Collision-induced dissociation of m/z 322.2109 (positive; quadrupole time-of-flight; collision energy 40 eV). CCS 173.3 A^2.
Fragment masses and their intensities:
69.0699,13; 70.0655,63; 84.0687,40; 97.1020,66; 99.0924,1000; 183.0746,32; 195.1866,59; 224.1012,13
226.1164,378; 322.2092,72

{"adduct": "[M+H]+", "formula": "C15H26F3N3O", "groups": "amide; tertiary amine; piperazine; trifluoromethyl", "smiles": "C(F)(F)(F)CNC(=O)CN1CCN(C2CCC(C)CC2)CC1"}
